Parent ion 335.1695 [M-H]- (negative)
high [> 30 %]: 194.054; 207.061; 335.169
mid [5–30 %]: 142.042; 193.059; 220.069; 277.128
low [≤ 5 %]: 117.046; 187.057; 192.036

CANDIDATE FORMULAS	C12H20N10O2 (-0.9 ppm), C17H22F2N4O (+1.8 ppm), C11H24N6O6 (+3.1 ppm), C15H28O8 (-4.9 ppm), C13H29N4O2PS (+5.6 ppm); 31 CHNOPSFCl formulas within 10 ppm
FORMULA	C17H22F2N4O
SMILES	c12ccccc1c(NCCN1CCOC(C)(C)C1)nc(C(F)F)n2
NAME	2-(difluoromethyl)-N-[2-(2,2-dimethylmorpholin-4-yl)ethyl]quinazolin-4-amine
INSTRUMENT	Bruker timsTOF Pro 2
COLLISION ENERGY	40 eV
CCS	181.7
